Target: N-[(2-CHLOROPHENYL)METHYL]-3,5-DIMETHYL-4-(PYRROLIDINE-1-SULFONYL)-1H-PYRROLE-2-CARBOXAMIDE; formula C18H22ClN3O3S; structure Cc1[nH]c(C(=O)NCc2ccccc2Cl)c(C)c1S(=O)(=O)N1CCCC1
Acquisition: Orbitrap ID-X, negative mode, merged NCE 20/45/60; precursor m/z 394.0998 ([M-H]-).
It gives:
# m/z|abundance|Annotation
394.0979|1.000|C18H21ClN3O3S-
260.0704|0.546|
276.0653|0.157|
259.0624|0.079|C14H12ClN2O-
157.0190|0.060|C6H7NO2S-
324.0324|0.058|C14H13ClN2O3S-
64.0186|0.055|
135.0553|0.053|C7H7N2O-
123.0554|0.052|
227.0843|0.052|
96.0446|0.051|
167.0449|0.047|
252.0795|0.043|
63.9617|0.040|O2S-
249.0419|0.036|
81.0450|0.032|
